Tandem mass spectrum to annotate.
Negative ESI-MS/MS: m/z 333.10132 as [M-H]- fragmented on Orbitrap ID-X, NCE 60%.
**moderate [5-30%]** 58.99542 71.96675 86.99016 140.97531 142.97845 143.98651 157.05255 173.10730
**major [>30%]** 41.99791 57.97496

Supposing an [M-H]- ion, M works out to 333.10132 + 1.0073 = 334.1086 Da.
Within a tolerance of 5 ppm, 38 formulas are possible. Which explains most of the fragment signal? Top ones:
C9H19N8O2PS -1.0 ppm, 100%
C10H19ClN8OS -1.5 ppm, 96%
C15H18N4O3S -4.1 ppm, 100%
Rather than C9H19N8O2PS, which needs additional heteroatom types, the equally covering C15H18N4O3S is selected (-4.1 ppm, RDBE 9).
Reading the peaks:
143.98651 C3H2N3O2S-, loss of C12H15NO
142.97845 C3HN3O2S-, loss of C12H16NO
140.97531 C4HN2O2S-, loss of C11H16N2O
71.96675 C2OS-, loss of C13H17N4O2
58.99542 C2H3S-, loss of C13H14N4O3
57.97496 CNS-, loss of C14H17N3O3
41.99791 CNO-, loss of C14H17N3O2S; cyanate
Observed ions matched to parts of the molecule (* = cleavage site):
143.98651 *Sc1n[nH]c(=O)[nH]c1=O
142.97845 *Sc1n[nH]c(=O)[nH]c1=O
71.96675 *SCC(*)=O
Annotation: CCCCc1ccc(NC(=O)CSc2n[nH]c(=O)[nH]c2=O)cc1, C15H18N4O3S
